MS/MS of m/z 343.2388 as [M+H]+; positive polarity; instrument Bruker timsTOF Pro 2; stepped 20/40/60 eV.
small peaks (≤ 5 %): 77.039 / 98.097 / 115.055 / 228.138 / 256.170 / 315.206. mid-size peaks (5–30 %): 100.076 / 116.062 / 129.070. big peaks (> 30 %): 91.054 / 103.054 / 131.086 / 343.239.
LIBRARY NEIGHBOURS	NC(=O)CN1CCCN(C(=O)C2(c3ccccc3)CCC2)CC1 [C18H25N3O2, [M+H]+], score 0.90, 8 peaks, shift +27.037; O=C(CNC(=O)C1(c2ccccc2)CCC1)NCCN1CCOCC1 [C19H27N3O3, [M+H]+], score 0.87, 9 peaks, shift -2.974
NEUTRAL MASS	342.2307
FORMULA	C21H30N2O2
FRAGMENTS	131.086 C10H11+, 129.070 C10H9+, 116.062 C9H8+, 103.054 C8H7+, 100.076 C5H10NO+, 91.054 C7H7+
DIAGNOSTIC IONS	100.076 = methylene-morpholinium; 77.039 = phenyl
SMILES	C1CCC(CN2CCOCC2)CN1C(=O)C1(c2ccccc2)CCC1
